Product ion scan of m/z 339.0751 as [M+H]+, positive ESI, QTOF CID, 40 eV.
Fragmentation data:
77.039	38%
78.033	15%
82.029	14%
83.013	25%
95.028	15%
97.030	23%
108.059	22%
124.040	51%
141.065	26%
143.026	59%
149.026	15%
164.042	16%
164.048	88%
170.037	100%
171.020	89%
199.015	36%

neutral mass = 338.0669
precursor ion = C15H16ClN2O5+
fragments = 199.015 C9H8ClO3+, 170.037 C8H9ClNO+, 143.026 C7H8ClO+, 141.065 C6H9N2O2+, 124.040 C6H6NO2+, 82.029 C4H4NO+, 78.033 C5H4N+, 77.039 C6H5+
diagnostic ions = 77.039 = phenyl
formula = C15H15ClN2O5
rdbe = 9
groups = carboxylic acid, amide, methoxy, benzene ring, aryl chloride
name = 2-(3-chloro-4-methoxyphenyl)-2-[(3,5-dimethyl-1,2-oxazol-4-yl)formamido]acetic acid
smiles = c1(C(NC(=O)c2c(C)noc2C)C(=O)O)ccc(OC)c(Cl)c1
